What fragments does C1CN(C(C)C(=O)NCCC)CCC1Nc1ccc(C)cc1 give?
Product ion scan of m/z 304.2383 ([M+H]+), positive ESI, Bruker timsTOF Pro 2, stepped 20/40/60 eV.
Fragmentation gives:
strong (>30%): 304.239 197.166 110.097 98.097
medium (5-30%): 217.170 160.113 86.097 72.081
weak (<5%): 145.089 144.081 143.119 84.081
